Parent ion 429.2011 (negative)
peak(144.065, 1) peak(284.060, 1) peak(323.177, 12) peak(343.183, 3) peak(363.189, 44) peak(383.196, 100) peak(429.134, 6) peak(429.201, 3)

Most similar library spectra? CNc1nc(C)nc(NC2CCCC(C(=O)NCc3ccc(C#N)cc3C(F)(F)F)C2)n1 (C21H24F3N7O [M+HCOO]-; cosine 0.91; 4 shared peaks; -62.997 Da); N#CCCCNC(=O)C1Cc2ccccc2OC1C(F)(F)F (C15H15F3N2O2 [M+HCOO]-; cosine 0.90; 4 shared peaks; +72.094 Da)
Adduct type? [M+HCOO]-
If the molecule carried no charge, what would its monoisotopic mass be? 384.2025
Anyone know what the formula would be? C20H27F3N2O2
Major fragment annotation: 383.196 C20H26F3N2O2-; 363.189 C20H25F2N2O2-
Total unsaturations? 7
Structure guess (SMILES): O=C(NCC1CC(O)CN1Cc1ccccc1)C1CCCCC1C(F)(F)F
MS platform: Bruker timsTOF Pro 2
Energy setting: 20 eV
CCS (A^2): 196.3
